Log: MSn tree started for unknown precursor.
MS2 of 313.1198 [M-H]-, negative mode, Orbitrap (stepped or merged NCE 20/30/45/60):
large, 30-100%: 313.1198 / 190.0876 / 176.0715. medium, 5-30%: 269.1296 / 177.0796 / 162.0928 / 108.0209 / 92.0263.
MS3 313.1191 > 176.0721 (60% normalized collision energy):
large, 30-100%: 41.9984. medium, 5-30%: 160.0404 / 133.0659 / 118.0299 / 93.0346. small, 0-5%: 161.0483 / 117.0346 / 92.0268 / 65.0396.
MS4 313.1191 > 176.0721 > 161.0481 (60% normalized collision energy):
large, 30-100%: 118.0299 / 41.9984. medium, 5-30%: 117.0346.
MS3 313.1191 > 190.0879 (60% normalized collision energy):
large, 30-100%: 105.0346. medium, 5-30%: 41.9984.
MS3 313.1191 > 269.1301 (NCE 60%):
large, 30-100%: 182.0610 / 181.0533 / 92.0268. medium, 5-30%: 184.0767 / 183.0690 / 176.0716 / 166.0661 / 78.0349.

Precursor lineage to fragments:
C17H17N2O4- -(C7H7NO2)-> C10H10NO2- -(CH3)-> C9H7NO2-
C17H17N2O4- -(C6H5NO2)-> C11H12NO2-
C17H17N2O4- -(CO2)-> C16H17N2O2-
Which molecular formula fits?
C17H18N2O4
Report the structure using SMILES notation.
CC(C)(NC(=O)c1cccc(OCc2cccnc2)c1)C(=O)O
